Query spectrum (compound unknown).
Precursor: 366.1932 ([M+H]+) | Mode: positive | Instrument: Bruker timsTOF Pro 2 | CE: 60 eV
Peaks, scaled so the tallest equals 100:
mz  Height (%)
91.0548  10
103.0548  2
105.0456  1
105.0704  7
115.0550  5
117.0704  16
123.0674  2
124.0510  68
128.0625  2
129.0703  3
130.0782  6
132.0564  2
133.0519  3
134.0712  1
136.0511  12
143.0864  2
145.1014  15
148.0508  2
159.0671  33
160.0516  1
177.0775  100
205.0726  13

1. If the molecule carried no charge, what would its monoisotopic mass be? 365.1852
2. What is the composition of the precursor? C20H24N5O2+
3. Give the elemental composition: C20H23N5O2
4. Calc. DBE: 12
5. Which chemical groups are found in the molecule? amide, benzene ring, pyrazole, pyrimidine
6. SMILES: c1ccc2c(c1)C(CNC(=O)CCc1nc3c(cnn3C)c(=O)[nH]1)CCC2
